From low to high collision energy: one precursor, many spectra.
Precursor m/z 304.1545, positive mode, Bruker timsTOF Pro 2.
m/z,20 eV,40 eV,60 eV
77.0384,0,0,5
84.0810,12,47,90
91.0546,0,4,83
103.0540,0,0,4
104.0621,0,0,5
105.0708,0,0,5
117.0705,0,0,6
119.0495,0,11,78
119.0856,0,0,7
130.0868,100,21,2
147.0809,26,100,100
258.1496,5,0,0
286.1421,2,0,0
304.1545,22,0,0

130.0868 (C6H12NO2+) rules the low-energy spectrum, and 147.0809 (C10H11O+) rules the high-energy one.
- Selected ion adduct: [M+H]+
- Assign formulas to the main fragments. 147.0809 C10H11O+, 130.0868 C6H12NO2+, 119.0495 C8H7O+, 91.0546 C7H7+, 84.0810 C5H10N+
- Formula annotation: C17H21NO4
- Suggested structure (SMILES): O=C(O)C1CCCCN1C(=O)Cc1ccc2c(c1)CCCO2
- Annotated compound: 1-[2-(3,4-dihydro-2H-1-benzopyran-6-yl)acetyl]piperidine-2-carboxylic acid
